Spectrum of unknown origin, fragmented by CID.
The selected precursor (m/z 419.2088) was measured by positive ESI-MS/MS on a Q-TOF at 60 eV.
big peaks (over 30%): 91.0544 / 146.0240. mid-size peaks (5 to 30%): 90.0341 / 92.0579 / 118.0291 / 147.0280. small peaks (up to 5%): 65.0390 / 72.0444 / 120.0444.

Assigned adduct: [M+H]+. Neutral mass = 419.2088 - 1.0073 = 418.2015 Da.
Within 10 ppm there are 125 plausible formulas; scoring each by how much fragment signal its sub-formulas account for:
C21H27FN4O4 -0.3 ppm, 100%
C17H26N10OS +0.8 ppm, 100%
C14H27FN10O2S -1.9 ppm, 100%
C24H26N4O3 +2.5 ppm, 97%
Fragment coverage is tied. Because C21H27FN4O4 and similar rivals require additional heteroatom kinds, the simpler C24H26N4O3 is chosen (+2.5 ppm; RDBE 14).
The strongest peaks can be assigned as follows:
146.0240 C8H4NO2+, loss of C16H23N3O
120.0444 C7H6NO+, loss of C17H21N3O2
118.0291 C7H4NO+, loss of C17H23N3O2
91.0544 C7H7+, loss of C17H20N4O3; benzyl/tropylium
90.0341 C6H4N+, loss of C18H23N3O3
65.0390 C5H5+, loss of C19H22N4O3
Observed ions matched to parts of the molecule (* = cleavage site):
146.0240 *C(=O)Nc1ccc(C(*)=O)cc1
91.0544 *Cc1ccccc1
90.0341 *Nc1ccc(*)cc1
Pretty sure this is CN(C)C(=O)c1ccc(NC(=O)C2CCOC2c2cnn(Cc3ccccc3)c2)cc1 - formula checks out as C24H26N4O3.
